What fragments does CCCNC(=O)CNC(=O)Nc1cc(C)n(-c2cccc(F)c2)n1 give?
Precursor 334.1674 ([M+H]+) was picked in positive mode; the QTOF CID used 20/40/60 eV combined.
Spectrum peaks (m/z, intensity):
77.0388 (3), 95.0298 (2), 105.0337 (4), 117.1031 (20), 122.0404 (2), 128.0501 (3), 135.0481 (10), 148.0569 (11), 149.0526 (8), 150.0722 (3), 151.0678 (4), 161.0826 (3), 175.0671 (4), 192.0940 (3), 218.0732 (100), 275.0942 (3)
Collision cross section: 187.4
